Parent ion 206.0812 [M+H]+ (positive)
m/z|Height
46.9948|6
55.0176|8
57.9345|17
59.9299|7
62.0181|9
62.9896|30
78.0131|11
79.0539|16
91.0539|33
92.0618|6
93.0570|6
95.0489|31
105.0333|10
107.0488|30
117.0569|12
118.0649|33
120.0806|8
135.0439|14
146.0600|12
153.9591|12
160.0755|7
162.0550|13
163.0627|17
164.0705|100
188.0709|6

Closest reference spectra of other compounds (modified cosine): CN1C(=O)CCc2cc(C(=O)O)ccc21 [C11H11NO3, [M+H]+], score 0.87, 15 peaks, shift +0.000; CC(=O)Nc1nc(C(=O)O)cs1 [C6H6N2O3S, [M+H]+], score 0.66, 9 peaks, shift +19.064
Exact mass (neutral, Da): 205.0739
Possible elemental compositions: C11H11NO3 (+0.1 ppm), C9H13F2NS (+1.2 ppm), C6H12ClN5O (+4.3 ppm)
Which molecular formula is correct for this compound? C11H11NO3
What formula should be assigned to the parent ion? C11H12NO3+
What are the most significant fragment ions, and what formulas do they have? 164.0705 C9H10NO2+; 118.0649 C8H8N+; 107.0488 C7H7O+; 95.0489 C6H7O+; 91.0539 C7H7+
RDB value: 7
Structural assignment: CN1C(=O)CCc2ccc(C(=O)O)cc21
Instrument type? Orbitrap ID-X
Energy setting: NCE 60
